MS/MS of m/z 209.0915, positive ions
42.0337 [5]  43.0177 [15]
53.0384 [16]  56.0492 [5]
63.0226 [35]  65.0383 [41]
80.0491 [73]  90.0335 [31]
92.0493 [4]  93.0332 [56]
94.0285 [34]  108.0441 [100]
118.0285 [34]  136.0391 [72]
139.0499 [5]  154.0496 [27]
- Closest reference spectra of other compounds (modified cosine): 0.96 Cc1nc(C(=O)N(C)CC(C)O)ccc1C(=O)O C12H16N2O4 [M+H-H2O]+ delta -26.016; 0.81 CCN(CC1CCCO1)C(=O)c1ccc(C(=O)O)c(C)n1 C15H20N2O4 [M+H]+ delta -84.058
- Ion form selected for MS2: [M+H]+
- What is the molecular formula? C10H12N2O3
- Assign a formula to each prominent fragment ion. 136.0391 C7H6NO2+; 118.0285 C7H4NO+; 108.0441 C6H6NO+; 94.0285 C5H4NO+; 80.0491 C5H6N+
- What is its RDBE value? 6
- Substructure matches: carboxylic acid; amide; pyridine
- What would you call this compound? 6-(dimethylcarbamoyl)-2-methylpyridine-3-carboxylic acid
- Any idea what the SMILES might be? Cc1nc(C(=O)N(C)C)ccc1C(=O)O
- Which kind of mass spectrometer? Orbitrap ID-X
- CE: 60% (normalized)
